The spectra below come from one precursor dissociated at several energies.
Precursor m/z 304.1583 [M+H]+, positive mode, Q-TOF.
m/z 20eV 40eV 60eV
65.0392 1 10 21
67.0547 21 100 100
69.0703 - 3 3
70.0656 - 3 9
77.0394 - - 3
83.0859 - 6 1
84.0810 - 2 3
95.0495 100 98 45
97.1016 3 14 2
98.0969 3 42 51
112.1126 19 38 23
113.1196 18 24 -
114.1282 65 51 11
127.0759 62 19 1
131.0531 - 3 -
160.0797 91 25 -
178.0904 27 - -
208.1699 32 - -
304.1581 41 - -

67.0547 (C5H7+) becomes the base peak at high energy, while 95.0495 (C6H7O+) holds that role at low energy.
Main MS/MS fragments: 178.0904 C7H16NO2S+, 160.0797 C7H14NOS+, 127.0759 C7H11O2+, 114.1282 C7H16N+, 113.1196 C7H15N+, 112.1126 C7H14N+, 98.0969 C6H12N+, 97.1016 C7H13+. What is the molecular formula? C14H25NO4S. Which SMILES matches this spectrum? COC(=O)C1CCCC1S(=O)(=O)N1CC(C)CC(C)C1.
